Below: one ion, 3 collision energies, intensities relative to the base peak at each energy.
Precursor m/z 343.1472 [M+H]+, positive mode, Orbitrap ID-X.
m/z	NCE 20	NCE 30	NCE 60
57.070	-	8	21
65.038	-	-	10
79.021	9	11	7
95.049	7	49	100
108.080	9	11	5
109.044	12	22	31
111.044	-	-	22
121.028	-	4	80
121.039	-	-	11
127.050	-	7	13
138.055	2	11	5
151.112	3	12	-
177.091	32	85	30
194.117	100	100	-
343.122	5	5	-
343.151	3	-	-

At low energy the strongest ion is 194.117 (C11H16NO2+), but at high energy 95.049 (C6H7O+) outgrows it.
Formula	C19H22N2O2S
Smiles	CCCCOc1cccc(C(=O)NC(=S)Nc2ccc(C)cc2)c1
